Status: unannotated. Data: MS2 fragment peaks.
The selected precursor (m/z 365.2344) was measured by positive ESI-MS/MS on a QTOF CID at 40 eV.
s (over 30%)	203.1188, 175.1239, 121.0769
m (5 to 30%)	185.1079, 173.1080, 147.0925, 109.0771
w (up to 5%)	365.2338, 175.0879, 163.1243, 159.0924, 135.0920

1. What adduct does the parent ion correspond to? [M+H]+
2. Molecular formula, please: C22H28N4O
3. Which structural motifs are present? amide; aniline nitrogen; benzene ring; pyridine; piperidine; pyrrolidine
4. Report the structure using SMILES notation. Cc1ccc(N2CCC(C(=O)N3CCC(Nc4ccccc4)C3)CC2)nc1
